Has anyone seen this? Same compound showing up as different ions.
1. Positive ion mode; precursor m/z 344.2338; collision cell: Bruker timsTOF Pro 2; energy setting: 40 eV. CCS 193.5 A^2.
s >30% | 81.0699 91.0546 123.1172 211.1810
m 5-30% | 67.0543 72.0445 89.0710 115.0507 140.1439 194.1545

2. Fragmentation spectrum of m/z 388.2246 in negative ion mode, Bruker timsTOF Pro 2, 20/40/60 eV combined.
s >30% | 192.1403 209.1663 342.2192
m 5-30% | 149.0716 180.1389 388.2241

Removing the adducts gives 343.2265 from 344.2338 as [M+H]+; 343.2264 from 388.2246 as [M+HCOO]-.
FORMULA	C20H29N3O2
FRAGMENTS	from the [M+H]+ precursor, 211.1810 C12H23N2O+; 123.1172 C9H15+; 91.0546 C7H7+; 81.0699 C6H9+; 72.0445 C3H6NO+
NAME	3-[(benzylcarbamoyl)amino]-N-(1-{bicyclo[2.2.1]heptan-2-yl}ethyl)propanamide
SMILES	CC(NC(=O)CCNC(=O)NCc1ccccc1)C1CC2CCC1C2
